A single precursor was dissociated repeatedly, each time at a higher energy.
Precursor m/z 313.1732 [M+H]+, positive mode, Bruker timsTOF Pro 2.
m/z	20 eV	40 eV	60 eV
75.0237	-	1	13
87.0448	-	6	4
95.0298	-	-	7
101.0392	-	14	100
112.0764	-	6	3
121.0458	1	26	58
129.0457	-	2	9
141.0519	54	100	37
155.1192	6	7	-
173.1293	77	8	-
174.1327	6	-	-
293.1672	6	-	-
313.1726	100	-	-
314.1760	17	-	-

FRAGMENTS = 173.1293 C8H17N2O2+; 141.0519 C8H7F2+
FORMULA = C16H22F2N2O2
SMILES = CC(c1ccc(F)cc1F)N1CCN(CCCC(=O)O)CC1
